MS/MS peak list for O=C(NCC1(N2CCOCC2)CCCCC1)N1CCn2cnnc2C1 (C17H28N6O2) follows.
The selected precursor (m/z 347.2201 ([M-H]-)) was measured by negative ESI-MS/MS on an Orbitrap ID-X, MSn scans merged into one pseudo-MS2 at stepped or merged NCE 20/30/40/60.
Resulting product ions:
Major:
81.0331 [C3H3N3-], 123.0674 [C5H7N4-]
Moderate:
41.0144 [CHN2-], 68.0253 [C2H2N3-], 82.0409 [C3H4N3-]
Minor:
96.0565 [C4H6N3-], 121.0520 [C5H5N4-], 347.2196 [C17H27N6O2-]
